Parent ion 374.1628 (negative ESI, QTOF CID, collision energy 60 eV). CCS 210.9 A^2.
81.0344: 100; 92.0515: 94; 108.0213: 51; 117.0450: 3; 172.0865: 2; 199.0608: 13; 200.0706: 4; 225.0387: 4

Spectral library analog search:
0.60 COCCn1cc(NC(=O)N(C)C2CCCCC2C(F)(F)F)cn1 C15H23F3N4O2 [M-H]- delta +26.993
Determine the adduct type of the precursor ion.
[M-H]-
Candidate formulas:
C18H30FNO2S2 (-0.3 ppm), C16H24F3N5S (-1.0 ppm), C21H21N5O2 (+1.5 ppm), C13H22F5N5O2 (+1.9 ppm), C18H27F2NO3S (+5.6 ppm); 71 CHNOPSFCl formulas within 10 ppm
Formula:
C21H21N5O2
SMILES:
O=C(Nc1ccc(C(=O)Nc2ccn(Cc3ccccc3)n2)cc1)NC1CC1
